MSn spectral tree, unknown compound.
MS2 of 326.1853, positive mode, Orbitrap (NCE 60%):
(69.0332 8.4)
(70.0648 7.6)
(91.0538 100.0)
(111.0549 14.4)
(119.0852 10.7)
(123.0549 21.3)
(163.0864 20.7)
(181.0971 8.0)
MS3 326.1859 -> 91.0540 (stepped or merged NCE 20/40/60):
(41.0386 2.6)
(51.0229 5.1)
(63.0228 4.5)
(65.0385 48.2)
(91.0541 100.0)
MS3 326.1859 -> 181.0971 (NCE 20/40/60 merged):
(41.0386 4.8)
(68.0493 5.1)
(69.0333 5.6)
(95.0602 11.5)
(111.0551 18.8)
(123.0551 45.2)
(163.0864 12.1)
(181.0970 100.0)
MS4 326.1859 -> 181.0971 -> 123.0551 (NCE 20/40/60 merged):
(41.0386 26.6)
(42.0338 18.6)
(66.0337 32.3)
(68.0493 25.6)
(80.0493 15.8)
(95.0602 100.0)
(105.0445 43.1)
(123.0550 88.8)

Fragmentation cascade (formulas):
C19H24N3O2+ -(C12H17N3O2)-> C7H7+
1. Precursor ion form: [M+H]+
2. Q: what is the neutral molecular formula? C19H23N3O2
3. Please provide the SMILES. CCC(C(=O)N1CC(Cn2nc(C)ccc2=O)C1)c1ccccc1
